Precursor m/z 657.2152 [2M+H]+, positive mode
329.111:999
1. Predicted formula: C15H15F3N2O3
2. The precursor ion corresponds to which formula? C30H31F6N4O6+
3. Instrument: Bruker timsTOF Pro 2
4. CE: 20 eV
5. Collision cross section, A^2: 235.4
